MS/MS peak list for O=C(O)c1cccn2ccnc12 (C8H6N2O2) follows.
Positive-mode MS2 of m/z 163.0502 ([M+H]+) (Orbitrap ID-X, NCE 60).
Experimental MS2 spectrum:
[63.0226] 34.1 | [64.0179] 2.5 | [65.0383] 25.5 | [80.0491] 5.9 | [81.0332] 6.4 | [90.0335] 100.0 | [107.0601] 2.7 | [108.0442] 18.6 | [117.0445] 43.7 <C7H5N2+> | [135.0551] 98.2 <C7H7N2O+> | [163.0503] 26.8 <C8H7N2O2+>
